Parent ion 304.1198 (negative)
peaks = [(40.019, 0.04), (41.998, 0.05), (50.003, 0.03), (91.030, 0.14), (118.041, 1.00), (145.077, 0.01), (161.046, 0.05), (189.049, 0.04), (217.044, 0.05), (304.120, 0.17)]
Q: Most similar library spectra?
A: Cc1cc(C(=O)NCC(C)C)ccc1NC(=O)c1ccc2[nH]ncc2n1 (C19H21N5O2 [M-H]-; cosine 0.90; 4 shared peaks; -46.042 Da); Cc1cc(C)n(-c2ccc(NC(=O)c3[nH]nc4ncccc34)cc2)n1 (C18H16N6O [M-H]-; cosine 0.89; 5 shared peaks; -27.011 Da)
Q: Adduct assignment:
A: [M-H]-
Q: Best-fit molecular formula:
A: C17H15N5O
Q: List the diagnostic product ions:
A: 41.998 = cyanate
Q: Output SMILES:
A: O=C(NCCc1c[nH]c2ccccc12)c1ccc2nccn2n1
Q: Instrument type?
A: Orbitrap ID-X, MSn scans merged into one pseudo-MS2
Q: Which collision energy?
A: stepped or merged NCE 20/30/40/60
